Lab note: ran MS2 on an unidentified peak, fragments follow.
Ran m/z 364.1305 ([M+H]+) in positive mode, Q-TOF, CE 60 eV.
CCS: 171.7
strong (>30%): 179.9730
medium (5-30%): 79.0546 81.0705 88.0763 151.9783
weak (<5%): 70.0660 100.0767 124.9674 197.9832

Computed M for [M+H]+: 364.1305 - 1.0073 = 363.1232
Formula: C15H20F3N3O2S, +1.1 ppm, RDBE 6 (one of 95 candidates at 10 ppm).
Main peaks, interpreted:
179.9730 C5HF3NOS+, loss of C10H20N2O
151.9783 C4HF3NS+, loss of C11H20N2O2
88.0763 C4H10NO+, loss of C11H11F3N2OS
81.0705 C6H9+, loss of C9H12F3N3O2S
79.0546 C6H7+, loss of C9H14F3N3O2S
70.0660 C4H8N+, loss of C11H13F3N2O2S
Substructures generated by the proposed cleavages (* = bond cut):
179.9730 *C(=O)c1ncsc1C(F)(F)F
151.9783 *c1ncsc1C(F)(F)F
88.0763 *N1CCOCC1
All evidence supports C15H20F3N3O2S with the connectivity CC1(N2CCOCC2)CCN(C(=O)c2ncsc2C(F)(F)F)CC1.
